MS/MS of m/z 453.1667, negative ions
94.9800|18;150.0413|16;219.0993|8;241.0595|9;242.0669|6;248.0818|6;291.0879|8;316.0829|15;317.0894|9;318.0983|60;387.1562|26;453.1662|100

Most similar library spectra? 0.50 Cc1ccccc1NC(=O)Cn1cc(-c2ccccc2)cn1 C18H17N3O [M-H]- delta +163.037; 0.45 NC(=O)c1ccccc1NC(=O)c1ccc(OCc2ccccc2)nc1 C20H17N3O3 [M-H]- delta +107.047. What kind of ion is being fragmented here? [M-H]-. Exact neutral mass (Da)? 454.1753. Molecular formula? C25H22N6O3. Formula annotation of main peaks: 387.1562 C21H19N6O2-; 318.0983 C17H12N5O2-; 317.0894 C17H11N5O2-; 316.0829 C17H10N5O2-; 242.0669 C11H8N5O2-; 219.0993 C9H11N6O-; 150.0413 C5H4N5O-. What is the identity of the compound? Tirabrutinib. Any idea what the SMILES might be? CC#CC(=O)N1CCC(n2c(=O)n(-c3ccc(Oc4ccccc4)cc3)c3c(N)ncnc32)C1. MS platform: Orbitrap ID-X. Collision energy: merged NCE 20/45/60.
